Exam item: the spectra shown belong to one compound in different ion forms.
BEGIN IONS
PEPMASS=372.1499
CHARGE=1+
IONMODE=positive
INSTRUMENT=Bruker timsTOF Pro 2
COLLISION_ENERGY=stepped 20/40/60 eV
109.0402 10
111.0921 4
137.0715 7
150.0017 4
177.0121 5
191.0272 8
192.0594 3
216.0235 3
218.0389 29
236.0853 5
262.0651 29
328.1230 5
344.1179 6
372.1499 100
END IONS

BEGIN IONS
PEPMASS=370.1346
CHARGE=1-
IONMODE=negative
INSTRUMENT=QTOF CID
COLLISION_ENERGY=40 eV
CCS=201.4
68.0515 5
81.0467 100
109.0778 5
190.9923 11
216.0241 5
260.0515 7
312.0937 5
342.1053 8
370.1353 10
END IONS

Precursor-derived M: 371.1426 from 372.1499 as [M+H]+, 371.1419 from 370.1346 as [M-H]-.
Question: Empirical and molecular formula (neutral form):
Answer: C18H21N5O2S
Question: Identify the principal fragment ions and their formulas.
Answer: from the [M-H]- precursor, 342.1053 C16H16N5O2S-; 312.0937 C15H14N5OS-; 260.0515 C12H10N3O2S-; 109.0778 C6H9N2-; 81.0467 C4H5N2-
Question: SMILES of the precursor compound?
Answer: CCn1nc(C)cc1C(=O)Nc1ccc2nc(N3CCOCC3)sc2c1
